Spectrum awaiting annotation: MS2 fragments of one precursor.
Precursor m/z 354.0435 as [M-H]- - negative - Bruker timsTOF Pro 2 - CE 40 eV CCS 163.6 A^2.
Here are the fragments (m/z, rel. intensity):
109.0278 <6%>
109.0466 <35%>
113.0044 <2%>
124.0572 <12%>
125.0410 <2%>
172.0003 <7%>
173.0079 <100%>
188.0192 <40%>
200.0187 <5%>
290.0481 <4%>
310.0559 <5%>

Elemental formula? C13H13F4NO4S
Connectivity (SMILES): Cc1cc(F)cc(S(=O)(=O)N2CC(C(=O)O)C(C(F)(F)F)C2)c1
So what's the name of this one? (3S,4S)-1-(3-fluoro-5-methylbenzenesulfonyl)-4-(trifluoromethyl)pyrrolidine-3-carboxylic acid
